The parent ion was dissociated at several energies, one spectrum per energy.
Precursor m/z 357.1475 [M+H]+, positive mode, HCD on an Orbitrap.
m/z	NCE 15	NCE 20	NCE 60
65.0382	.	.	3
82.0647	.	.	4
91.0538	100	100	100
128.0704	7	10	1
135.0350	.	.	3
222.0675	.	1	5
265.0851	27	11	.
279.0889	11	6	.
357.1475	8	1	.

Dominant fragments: 265.0851 C9H17N2O5S+; 91.0538 C7H7+
Molecular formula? C16H24N2O5S
What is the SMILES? COCCN(Cc1ccccc1)S(=O)(=O)N1CCC(C(=O)O)CC1
